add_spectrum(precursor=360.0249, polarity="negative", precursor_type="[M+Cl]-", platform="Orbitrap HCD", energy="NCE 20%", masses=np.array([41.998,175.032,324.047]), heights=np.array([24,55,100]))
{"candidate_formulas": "C13H15N3O3S2 (0.0 ppm), C13H7N7O4 (-1.4 ppm), C8H10F3N7O2S (-4.2 ppm); 42 CHNOPSFCl formulas within 5 ppm", "formula": "C13H15N3O3S2", "fragments": "41.998 CNO-", "groups": "sulfone, urea, benzene ring", "smiles": "CS(=O)(=O)CCNC(=O)Nc1cc(-c2ccccc2)ns1"}
